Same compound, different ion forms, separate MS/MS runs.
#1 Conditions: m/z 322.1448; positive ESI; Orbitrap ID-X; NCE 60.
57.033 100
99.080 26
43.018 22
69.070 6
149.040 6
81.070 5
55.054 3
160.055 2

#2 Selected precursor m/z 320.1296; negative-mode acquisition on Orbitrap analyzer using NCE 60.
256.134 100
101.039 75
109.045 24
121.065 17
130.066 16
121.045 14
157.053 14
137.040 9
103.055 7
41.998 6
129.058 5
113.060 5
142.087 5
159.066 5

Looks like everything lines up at 321.1375 from 322.1448 as [M+H]+, 321.1369 from 320.1296 as [M-H]- neutral.
1. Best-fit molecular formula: C17H20FNO4
2. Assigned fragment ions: from the [M-H]- precursor, 256.134 C16H18NO2-, 130.066 C9H8N-, 121.065 C8H9O-, 109.045 C7H6F-, 101.039 C8H5-
3. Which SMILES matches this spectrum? CC1(C(=O)N2CCc3cc(F)c(C(=O)O)cc3C2)CCCOC1
